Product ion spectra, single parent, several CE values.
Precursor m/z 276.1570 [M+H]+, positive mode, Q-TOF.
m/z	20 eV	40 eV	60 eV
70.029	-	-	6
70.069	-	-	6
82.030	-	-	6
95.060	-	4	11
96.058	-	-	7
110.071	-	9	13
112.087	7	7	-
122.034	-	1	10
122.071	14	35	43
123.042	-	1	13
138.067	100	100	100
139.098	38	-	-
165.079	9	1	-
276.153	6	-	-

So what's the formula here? C12H17N7O. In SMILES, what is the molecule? Cc1cc(NC(=O)NC2CCCn3ncnc32)n(C)n1. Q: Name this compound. 3-(1,3-dimethyl-1H-pyrazol-5-yl)-1-{5H,6H,7H,8H-[1,2,4]triazolo[1,5-a]pyridin-8-yl}urea.
